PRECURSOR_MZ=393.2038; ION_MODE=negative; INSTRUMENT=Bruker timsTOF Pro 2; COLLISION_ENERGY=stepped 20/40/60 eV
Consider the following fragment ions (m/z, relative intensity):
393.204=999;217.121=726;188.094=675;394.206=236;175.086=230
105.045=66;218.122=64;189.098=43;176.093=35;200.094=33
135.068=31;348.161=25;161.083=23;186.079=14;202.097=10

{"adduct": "[M-H]-", "neutral_mass": "394.2117", "formula": "C21H26N6O2", "groups": "amide; methoxy; benzene ring; pyrazole", "smiles": "CCc1nnc(C2CN(C(=O)CCCc3ccc(OC)cc3)Cc3c[nH]nc32)[nH]1"}
